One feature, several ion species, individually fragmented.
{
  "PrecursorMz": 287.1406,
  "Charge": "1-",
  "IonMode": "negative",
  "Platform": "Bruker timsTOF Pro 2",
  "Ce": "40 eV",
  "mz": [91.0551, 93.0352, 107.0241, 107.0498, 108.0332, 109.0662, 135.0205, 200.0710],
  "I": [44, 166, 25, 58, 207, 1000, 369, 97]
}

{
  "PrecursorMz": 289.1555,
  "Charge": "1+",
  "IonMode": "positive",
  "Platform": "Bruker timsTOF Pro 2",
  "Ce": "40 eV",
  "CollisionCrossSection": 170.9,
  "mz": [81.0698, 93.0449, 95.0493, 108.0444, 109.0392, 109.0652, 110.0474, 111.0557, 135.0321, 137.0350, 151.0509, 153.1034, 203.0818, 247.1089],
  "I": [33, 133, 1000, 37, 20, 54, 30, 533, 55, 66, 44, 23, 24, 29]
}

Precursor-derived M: 288.1479 from 287.1406 as [M-H]-, 288.1482 from 289.1555 as [M+H]+.
- Determine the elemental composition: C16H20N2O3
- Assigned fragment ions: from the [M-H]- precursor, 135.0205 C6H3N2O2-, 109.0662 C7H9O-, 108.0332 C5H4N2O-, 107.0498 C7H7O-, 93.0352 C6H5O-
- Canonical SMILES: CCCn1cc(NC(=O)CCc2ccc(C)o2)ccc1=O
